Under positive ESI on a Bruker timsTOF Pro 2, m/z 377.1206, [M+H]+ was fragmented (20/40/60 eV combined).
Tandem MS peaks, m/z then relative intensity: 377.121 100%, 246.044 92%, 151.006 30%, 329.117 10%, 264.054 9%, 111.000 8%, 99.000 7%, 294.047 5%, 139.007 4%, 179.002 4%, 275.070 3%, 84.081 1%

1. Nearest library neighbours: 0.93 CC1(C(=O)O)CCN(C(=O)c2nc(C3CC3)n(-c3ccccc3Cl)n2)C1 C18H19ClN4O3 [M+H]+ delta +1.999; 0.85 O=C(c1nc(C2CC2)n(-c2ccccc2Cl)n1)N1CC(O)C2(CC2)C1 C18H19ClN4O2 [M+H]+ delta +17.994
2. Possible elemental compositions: C21H14F2N4O (-0.6 ppm), C18H21ClN4OS (+2.3 ppm), C13H21N4O7P (-3.9 ppm), C15H19ClF2N4O3 (+5.2 ppm), C11H17F5N6OS (+7.6 ppm); 136 CHNOPSFCl formulas within 10 ppm
3. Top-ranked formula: C18H21ClN4OS
4. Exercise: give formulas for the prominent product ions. 329.117 C17H18ClN4O+, 246.044 C12H9ClN3O+
5. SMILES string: CSC1CCN(C(=O)c2nc(C3CC3)n(-c3ccccc3Cl)n2)CC1
